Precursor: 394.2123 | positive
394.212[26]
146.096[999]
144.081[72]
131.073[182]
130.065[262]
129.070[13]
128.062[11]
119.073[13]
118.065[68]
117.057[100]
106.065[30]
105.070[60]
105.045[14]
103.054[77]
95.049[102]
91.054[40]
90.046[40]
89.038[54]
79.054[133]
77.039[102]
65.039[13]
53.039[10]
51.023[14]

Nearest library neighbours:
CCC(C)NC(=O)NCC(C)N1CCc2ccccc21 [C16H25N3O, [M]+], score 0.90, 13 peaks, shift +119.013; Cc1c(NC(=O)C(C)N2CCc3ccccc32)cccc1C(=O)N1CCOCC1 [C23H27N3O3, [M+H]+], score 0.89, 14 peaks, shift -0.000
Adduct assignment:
[M+H]+
Which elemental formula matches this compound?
C23H27N3O3
Single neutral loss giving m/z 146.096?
C13H16N2O3
Are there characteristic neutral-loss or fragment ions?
91.054 = benzyl/tropylium, 77.039 = phenyl
Annotated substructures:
amide, aniline nitrogen, benzene ring, morpholine
Please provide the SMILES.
CC(C(=O)NCc1ccc(C(=O)N2CCOCC2)cc1)N1CCc2ccccc21
Instrument:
Orbitrap ID-X, MSn scans merged into one pseudo-MS2
Collision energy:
stepped or merged NCE 20/30/40/60
